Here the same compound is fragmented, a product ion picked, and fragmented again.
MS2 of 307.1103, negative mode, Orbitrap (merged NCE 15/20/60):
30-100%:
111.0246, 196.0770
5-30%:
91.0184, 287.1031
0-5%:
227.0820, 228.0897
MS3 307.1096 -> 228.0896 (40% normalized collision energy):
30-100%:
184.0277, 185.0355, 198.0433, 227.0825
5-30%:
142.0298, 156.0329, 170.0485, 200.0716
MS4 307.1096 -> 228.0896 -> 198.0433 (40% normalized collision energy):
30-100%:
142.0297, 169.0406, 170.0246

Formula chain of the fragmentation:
C15H16FN2O4- -(C2H4FO2)-> C13H12N2O2- -(C2H6)-> C11H6N2O2-
- State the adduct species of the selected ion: [M-H]-
- Provide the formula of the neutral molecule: C15H17FN2O4
- Identify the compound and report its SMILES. CCCN(C(=O)c1c(O)cccc1F)C1CC(=O)N(C)C1=O
